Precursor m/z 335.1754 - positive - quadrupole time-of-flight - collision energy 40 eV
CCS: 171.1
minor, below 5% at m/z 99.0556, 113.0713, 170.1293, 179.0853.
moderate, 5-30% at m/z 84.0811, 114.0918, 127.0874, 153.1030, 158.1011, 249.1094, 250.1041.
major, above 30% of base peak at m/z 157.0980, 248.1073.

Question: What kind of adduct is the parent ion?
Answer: [M+H]+
Question: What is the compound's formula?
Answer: C13H26N4O4S
Question: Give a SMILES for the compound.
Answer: O1CCN(CCNC(=O)N2CCCC(NS(C)(=O)=O)C2)CC1
